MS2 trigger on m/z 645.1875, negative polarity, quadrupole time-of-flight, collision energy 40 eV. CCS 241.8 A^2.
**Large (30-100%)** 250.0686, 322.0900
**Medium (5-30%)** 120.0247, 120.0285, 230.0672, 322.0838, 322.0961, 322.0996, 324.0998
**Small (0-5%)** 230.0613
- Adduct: [2M-H]-
- Monoisotopic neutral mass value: 323.0969
- Composition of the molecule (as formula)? C16H15F2NO4
- Can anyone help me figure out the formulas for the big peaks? 322.0900 C16H14F2NO4-; 250.0686 C13H10F2NO2-; 120.0247 C7H3FN-
- Functional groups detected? carboxylic acid, amide, benzene ring, furan, aryl fluoride
- In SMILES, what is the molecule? OC(=O)CCN(Cc1cccc(F)c1F)C(=O)c1ccoc1C
